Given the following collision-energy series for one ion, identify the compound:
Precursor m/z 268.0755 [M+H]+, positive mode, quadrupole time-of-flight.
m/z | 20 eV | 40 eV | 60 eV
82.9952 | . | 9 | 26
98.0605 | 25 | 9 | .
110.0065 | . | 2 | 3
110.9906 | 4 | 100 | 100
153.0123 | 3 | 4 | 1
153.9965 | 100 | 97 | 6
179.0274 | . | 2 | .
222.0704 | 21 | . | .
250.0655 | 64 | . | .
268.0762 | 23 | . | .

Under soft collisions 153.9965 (C6H4NO2S+) leads; under hard collisions 110.9906 (C5H3OS+) leads.
Assign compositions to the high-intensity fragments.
250.0655 C11H12N3O2S+, 222.0704 C10H12N3OS+, 153.9965 C6H4NO2S+, 110.9906 C5H3OS+, 98.0605 C5H8NO+, 82.9952 C4H3S+
What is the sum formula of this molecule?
C11H13N3O3S
Structure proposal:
CN1CCC(NC(=O)c2ccc(C(N)=O)s2)C1=O
